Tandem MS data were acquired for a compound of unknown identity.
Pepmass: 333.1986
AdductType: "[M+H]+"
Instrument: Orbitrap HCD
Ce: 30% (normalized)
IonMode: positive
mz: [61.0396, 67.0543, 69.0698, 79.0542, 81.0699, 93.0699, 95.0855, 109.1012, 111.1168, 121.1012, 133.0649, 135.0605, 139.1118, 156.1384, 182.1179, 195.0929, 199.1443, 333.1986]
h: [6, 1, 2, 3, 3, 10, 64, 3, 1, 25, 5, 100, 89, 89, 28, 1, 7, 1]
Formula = C19H25FN2O2
Smiles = O=C(NC1CCc2c(F)cccc21)NC1CCCC12CCOCC2
